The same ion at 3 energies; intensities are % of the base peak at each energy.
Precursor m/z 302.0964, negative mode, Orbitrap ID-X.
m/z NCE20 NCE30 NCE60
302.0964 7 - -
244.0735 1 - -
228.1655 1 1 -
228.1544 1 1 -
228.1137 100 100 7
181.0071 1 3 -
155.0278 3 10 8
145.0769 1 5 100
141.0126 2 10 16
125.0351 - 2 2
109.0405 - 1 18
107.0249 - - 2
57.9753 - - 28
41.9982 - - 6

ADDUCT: [M-H]-
FORMULA: C15H17N3O2S
SMILES: C(=O)(CSc1nc(=O)cc(C)[nH]1)Nc1cc(C)ccc1C
